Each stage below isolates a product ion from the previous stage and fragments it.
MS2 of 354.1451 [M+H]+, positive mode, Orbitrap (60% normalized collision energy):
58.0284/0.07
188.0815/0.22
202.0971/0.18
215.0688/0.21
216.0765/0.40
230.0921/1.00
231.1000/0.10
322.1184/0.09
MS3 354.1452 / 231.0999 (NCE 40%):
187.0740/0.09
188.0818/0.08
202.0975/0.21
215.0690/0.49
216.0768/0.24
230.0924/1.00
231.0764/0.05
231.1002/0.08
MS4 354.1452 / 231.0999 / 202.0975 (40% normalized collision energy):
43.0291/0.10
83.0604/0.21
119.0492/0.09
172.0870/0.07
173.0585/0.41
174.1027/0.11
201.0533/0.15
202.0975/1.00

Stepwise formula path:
C19H20N3O4+, minus C7H7O2 gives C12H13N3O2+, minus CHO gives C11H12N3O+
Q: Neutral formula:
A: C19H19N3O4
Q: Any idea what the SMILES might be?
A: COc1cccc(Oc2c(C)nc(N)nc2-c2ccc(OC)cc2O)c1
Q: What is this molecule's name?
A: 2-[2-amino-5-(3-methoxyphenoxy)-6-methylpyrimidin-4-yl]-5-methoxyphenol
